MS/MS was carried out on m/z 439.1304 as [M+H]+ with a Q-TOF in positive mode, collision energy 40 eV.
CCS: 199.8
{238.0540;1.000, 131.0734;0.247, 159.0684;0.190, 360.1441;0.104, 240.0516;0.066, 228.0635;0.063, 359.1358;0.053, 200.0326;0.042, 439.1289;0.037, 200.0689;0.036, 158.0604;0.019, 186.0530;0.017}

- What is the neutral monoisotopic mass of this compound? 438.1225
- Formula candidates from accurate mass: C21H21F3N2O3S (+1.4 ppm), C19H26F3O4PS (-2.3 ppm), C15H17F2N10O2P (-2.4 ppm); 271 CHNOPSFCl formulas within 10 ppm
- Suggest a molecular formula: C21H21F3N2O3S
- Annotate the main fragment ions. 359.1358 C20H18F3N2O+, 238.0540 C11H12NO3S+, 228.0635 C11H9F3NO+, 159.0684 C10H9NO+, 131.0734 C9H9N+
- Compound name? 1-methanesulfonyl-6-[6-(trifluoromethyl)-1,2,3,4-tetrahydroquinoline-1-carbonyl]-1,2,3,4-tetrahydroquinoline
- Structure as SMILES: CS(=O)(=O)N1CCCc2cc(C(=O)N3CCCc4cc(C(F)(F)F)ccc43)ccc21
